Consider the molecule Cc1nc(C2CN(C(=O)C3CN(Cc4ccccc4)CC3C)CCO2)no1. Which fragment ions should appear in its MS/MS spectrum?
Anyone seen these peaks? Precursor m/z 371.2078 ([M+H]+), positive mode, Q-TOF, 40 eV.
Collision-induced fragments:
peak_mz,I,assignment
82.066,4,C5H8N+
83.050,5,C5H7O+
86.061,3,C4H8NO+
91.055,100,C7H7+
110.061,7,C6H8NO+
120.082,3,C8H10N+
145.102,2,C11H13+
170.094,5,C7H12N3O2+
174.129,8,C12H16N+
200.107,3,C13H14NO+
202.123,94,C13H16NO+
371.210,8,C20H27N4O3+
Ion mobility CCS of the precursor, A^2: 190.2
